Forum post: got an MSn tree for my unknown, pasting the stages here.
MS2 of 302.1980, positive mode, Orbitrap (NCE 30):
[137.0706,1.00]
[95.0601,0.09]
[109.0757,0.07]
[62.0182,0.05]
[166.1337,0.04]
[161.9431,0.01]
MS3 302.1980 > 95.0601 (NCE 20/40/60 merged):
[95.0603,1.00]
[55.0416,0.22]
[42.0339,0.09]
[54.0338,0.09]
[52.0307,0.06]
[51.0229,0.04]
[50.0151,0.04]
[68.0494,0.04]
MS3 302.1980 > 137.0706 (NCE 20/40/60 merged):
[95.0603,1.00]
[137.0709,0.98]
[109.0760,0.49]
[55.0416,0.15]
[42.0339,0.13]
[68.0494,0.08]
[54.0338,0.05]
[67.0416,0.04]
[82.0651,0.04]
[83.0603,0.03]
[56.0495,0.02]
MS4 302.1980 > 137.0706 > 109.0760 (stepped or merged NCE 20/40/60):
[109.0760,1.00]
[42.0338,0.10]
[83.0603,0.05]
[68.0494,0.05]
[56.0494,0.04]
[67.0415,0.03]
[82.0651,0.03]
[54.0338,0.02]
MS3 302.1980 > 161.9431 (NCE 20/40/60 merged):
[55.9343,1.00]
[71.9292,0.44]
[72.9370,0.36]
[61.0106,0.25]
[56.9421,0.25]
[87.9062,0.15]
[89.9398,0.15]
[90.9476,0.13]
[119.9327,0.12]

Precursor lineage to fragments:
C16H24N5O+ -(C11H17N3O)-> C5H7N2+
C16H24N5O+ -(C9H15N3)-> C7H9N2O+ -(CO)-> C6H9N2+
Identify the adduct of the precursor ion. [M+H]+
Molecular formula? C16H23N5O
SMILES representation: Cc1cc(C2CCN(C(=O)CCc3ccn(C)n3)CC2)n[nH]1
